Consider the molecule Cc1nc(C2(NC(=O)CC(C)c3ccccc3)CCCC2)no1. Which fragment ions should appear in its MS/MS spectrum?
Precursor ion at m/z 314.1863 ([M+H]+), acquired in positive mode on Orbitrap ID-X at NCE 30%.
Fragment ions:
151.0864 (100) (C8H11N2O+)
105.0697 (59) (C8H9+)
109.0759 (46) (C6H9N2+)
168.1131 (39) (C8H14N3O+)
84.0807 (33) (C5H10N+)
149.0962 (5) (C10H13O+)
91.0541 (3) (C7H7+)
119.0856 (3) (C9H11+)
67.0541 (3) (C5H7+)
164.1069 (2) (C10H14NO+)
172.0391 (2)
